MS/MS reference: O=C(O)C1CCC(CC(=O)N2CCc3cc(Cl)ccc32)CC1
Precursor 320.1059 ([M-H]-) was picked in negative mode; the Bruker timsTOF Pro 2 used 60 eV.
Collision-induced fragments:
**Abundant** 95.050 [C6H7O-] / 150.012 [C8H5ClN-] / 152.028 [C8H7ClN-] / 123.081 [C8H11O-]
**Less abundant** 116.052 [C8H6N-] / 93.035 [C6H5O-]
**Low abundance** 125.015 / 116.048 / 114.036 [C8H4N-]
Collision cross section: 179.9
